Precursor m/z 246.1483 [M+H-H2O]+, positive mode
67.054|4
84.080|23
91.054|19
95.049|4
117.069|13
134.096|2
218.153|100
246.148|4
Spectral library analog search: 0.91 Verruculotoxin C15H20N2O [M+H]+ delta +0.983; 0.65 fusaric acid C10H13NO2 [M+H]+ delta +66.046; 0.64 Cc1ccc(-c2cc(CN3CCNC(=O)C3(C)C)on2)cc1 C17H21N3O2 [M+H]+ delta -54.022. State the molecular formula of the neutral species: C15H21NO3. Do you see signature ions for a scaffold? 91.054 = benzyl/tropylium. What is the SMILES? O=C(O)C1(NC(CO)Cc2ccccc2)CCCC1. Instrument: Orbitrap ID-X. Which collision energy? NCE 30%.
